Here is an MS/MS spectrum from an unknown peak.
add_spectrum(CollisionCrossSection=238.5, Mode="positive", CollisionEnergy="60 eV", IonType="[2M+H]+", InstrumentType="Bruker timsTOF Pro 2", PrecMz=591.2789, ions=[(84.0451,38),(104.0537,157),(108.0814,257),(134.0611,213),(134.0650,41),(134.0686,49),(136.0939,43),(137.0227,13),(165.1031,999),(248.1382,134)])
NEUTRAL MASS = 295.1354
FORMULA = C14H21N3O2S
GROUPS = amide; primary amine; thioether; benzene ring
SMILES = C(CSC)C(N)C(=O)Nc1ccc(C(=O)NC)cc1C
